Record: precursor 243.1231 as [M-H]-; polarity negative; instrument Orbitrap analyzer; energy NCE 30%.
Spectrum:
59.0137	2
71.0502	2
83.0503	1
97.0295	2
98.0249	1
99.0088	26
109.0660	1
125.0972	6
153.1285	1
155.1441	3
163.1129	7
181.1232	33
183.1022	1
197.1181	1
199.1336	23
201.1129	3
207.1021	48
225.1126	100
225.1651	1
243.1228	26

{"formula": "C12H20O5", "smiles": "O=C(O)CCCCCCCC(=O)CCC(=O)O", "name": "4-Oxododecanedioic acid", "reported_from": "Fusarium fujikuroi"}
